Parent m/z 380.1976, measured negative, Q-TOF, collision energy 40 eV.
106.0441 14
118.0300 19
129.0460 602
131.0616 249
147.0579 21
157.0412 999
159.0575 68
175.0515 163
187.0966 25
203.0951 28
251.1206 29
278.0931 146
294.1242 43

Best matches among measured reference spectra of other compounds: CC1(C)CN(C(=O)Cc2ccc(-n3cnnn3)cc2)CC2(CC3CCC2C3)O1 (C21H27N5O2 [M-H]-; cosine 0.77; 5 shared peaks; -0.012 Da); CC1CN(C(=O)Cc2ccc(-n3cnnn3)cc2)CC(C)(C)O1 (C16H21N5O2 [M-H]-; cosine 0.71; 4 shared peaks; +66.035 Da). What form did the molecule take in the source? [M-H]-. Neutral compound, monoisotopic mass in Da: 381.2052. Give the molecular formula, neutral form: C22H27N3O3. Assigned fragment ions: 278.0931 C16H12N3O2-; 159.0575 C9H7N2O-; 157.0412 C9H5N2O-; 131.0616 C8H7N2-; 129.0460 C8H5N2-. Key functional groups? amide, alcohol, methoxy, benzene ring, pyridine. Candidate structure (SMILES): COc1ccc(CN(C(=O)Cc2c[nH]c3ncccc23)C(CO)C(C)C)cc1.
